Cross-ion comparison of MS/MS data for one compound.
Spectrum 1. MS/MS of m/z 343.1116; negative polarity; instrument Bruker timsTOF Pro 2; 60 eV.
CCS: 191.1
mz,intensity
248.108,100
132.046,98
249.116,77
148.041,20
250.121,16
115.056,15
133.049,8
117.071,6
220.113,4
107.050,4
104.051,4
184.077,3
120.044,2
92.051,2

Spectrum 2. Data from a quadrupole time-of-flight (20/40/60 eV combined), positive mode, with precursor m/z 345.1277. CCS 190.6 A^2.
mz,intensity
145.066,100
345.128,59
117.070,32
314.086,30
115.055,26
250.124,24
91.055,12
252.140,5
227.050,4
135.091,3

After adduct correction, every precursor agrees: 344.1189 from 343.1116 as [M-H]-; 344.1204 from 345.1277 as [M+H]+.
Question: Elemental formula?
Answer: C18H20N2O3S
Question: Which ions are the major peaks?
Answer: from the [M-H]- precursor, 249.116 C17H15NO-, 248.108 C17H14NO-, 132.046 C8H6NO-, 117.071 C9H9-, 115.056 C9H7-
Question: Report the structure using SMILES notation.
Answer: CNS(=O)(=O)c1ccc(NC(=O)c2ccc3c(c2)CCC3)cc1C
